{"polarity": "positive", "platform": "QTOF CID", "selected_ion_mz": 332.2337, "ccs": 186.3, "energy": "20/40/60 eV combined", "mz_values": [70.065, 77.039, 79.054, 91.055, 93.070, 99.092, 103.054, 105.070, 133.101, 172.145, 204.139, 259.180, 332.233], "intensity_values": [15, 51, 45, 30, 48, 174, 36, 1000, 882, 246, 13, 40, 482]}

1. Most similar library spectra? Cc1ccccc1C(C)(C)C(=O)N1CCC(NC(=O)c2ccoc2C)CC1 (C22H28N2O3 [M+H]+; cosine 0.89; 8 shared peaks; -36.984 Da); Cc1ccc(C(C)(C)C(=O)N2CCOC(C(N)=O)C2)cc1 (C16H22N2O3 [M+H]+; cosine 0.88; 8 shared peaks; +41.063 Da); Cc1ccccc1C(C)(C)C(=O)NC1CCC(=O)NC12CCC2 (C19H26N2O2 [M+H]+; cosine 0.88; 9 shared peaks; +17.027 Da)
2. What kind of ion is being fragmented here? [M+H]+
3. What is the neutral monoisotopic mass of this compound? 331.2260
4. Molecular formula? C19H29N3O2
5. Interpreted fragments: 259.180 C16H23N2O+; 172.145 C8H18N3O+; 133.101 C10H13+; 99.092 C5H11N2+; 93.070 C7H9+; 79.054 C6H7+; 77.039 C6H5+
6. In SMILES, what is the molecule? C(C(=O)NCC)N1CCN(C(=O)C(C)(C)c2ccccc2C)CC1
